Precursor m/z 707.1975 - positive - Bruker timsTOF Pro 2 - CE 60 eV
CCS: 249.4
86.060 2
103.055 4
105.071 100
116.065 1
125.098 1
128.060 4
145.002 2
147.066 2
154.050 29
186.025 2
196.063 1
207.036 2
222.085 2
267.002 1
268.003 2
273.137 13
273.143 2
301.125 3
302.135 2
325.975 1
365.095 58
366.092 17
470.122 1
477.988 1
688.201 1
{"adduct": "[2M+Na]+", "formula": "C18H18N2O3S", "smiles": "Cc1ccc(-c2noc(CS(=O)(=O)Cc3cccc(C)c3)n2)cc1", "name": "3-(4-methylphenyl)-5-{[(3-methylphenyl)methanesulfonyl]methyl}-1,2,4-oxadiazole"}
